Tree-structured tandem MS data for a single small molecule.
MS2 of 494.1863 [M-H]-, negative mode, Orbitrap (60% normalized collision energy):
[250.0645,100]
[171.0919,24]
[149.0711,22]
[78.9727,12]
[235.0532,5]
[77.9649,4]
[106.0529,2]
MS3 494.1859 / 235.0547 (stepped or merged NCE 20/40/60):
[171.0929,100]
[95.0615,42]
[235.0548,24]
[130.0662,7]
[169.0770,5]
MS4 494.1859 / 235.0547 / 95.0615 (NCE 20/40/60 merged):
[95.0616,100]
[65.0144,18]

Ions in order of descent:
C25H28N5O4S-, minus C14H17N3O2 gives C11H11N2O2S-, minus C6H4O2S gives C5H7N2-
Formula	C25H29N5O4S
Name	1-[(3,5-DIMETHYL-1-PHENYL-1H-PYRAZOL-4-YL)SULFONYL]-N-(4-ACETAMIDOPHENYL)PIPERIDINE-4-CARBOXAMIDE
Smiles	CC(=O)Nc1ccc(NC(=O)C2CCN(S(=O)(=O)c3c(C)nn(-c4ccccc4)c3C)CC2)cc1
